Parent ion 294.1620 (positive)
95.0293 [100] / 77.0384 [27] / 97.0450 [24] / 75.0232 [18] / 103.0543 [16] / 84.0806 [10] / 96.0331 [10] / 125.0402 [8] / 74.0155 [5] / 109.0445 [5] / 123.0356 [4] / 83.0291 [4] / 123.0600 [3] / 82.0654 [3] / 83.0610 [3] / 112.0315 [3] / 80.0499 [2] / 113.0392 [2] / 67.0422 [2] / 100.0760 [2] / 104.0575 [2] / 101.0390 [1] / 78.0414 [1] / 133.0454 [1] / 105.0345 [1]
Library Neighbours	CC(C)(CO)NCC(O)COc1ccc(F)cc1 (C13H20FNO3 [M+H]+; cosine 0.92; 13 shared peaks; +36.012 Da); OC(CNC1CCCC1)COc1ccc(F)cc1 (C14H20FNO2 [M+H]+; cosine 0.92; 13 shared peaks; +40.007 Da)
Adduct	[M+H]+
Candidate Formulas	C15H20FN3O2 (+2.6 ppm), C13H25FNO3P (-3.0 ppm), C10H20F5N3O (+7.1 ppm); 15 CHNOPSFCl formulas within 10 ppm
Formula	C15H20FN3O2
Precursor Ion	C15H21FN3O2+
Fragments	97.0450 C6H6F+; 95.0293 C6H4F+; 77.0384 C6H5+
Diagnostic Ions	109.0445 = fluorobenzyl; 77.0384 = phenyl
Groups	alcohol, secondary amine, benzene ring, pyrazole, aryl fluoride
Smiles	Cc1cnn(CCNCC(O)COc2ccc(F)cc2)c1
Instrument	Bruker timsTOF Pro 2
Collision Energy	60 eV
Ccs	171.7
